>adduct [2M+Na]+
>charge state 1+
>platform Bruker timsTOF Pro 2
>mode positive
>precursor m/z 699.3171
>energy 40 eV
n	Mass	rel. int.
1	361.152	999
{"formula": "C20H22N2O3"}
